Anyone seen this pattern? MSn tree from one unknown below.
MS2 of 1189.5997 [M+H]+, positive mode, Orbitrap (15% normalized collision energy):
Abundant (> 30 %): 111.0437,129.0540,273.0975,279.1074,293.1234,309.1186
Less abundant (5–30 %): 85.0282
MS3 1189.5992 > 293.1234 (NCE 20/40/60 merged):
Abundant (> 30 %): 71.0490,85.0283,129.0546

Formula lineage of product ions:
C58H93O25+ -(C46H72O17)-> C12H21O8+
Candidate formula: C58H92O25
Based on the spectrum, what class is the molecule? Prenol lipids
Classification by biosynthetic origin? Terpenoids; Triterpenoids; Oleanane triterpenoids
Resolved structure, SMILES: C=C1CCC2(C(=O)OC3OC(COC4OC(CO)C(OC5OC(C)C(O)C(O)C5O)C(O)C4O)C(O)C(O)C3O)CCC3(C)C(=CCC4C5(C)CCC(OC6OCC(O)C(O)C6OC6OC(C)C(O)C(O)C6O)C(C)(C)C5CCC43C)C2C1
Q: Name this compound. ciwujianoside B
Associated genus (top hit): Eleutherococcus
